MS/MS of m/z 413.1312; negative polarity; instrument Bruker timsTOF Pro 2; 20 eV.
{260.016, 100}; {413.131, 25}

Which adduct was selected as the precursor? [M-H]-. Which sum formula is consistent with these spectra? C19H27ClN2O4S. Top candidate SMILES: O=C(NC1CCCCCCC1)c1cc(S(=O)(=O)N2CCOCC2)ccc1Cl. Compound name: 2-chloro-N-cyclooctyl-5-(morpholine-4-sulfonyl)benzamide.
